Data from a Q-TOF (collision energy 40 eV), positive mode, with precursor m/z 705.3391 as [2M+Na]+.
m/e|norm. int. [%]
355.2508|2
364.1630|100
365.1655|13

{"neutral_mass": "341.1739", "formula": "C19H23N3O3", "fragments": "364.1630 C19H23N3NaO3+"}
